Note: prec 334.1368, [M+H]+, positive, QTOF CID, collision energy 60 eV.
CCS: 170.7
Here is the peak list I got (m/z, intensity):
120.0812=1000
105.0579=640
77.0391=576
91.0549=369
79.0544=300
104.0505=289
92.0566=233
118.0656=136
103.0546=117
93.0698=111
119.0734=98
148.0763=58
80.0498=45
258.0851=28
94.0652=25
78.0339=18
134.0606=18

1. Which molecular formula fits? C17H17F2N3O2
2. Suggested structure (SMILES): CC(=O)Nc1cc(F)c(F)cc1NC(=O)c1cccc(N(C)C)c1
